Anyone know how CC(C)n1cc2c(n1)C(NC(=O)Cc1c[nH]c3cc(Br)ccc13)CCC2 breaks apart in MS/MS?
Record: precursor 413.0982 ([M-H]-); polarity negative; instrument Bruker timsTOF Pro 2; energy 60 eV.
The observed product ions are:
strong (>30%): 78.9198. medium (5-30%): 193.9622 / 207.9776. weak (<5%): 119.0622 / 250.9836.
CCS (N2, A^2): 189.9
